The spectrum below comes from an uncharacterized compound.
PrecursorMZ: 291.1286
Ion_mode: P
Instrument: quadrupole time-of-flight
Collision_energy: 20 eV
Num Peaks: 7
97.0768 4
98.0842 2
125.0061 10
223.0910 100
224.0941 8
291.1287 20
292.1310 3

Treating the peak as [M+H]+ leaves a neutral of 291.1286 - 1.0073 = 290.1213 Da.
Of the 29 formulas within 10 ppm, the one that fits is C14H18N4OS (+4.1 ppm, RDBE 8).
Top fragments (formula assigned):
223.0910 C11H15N2OS+, loss of C3H4N2
125.0061 C6H5OS+, loss of C8H14N4
97.0768 C5H9N2+, loss of C9H10N2OS
Cleaved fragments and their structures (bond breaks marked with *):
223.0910 *C1CN(C(=O)c2ccc(C)s2)CCN1C
125.0061 *C(=O)c1ccc(C)s1
97.0768 *C1CN(*)CCN1C
Everything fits 2-(1H-imidazol-2-yl)-1-methyl-4-(5-methylthiophene-2-carbonyl)piperazine, C14H18N4OS, SMILES Cc1ccc(C(=O)N2CCN(C)C(c3ncc[nH]3)C2)s1.
Note: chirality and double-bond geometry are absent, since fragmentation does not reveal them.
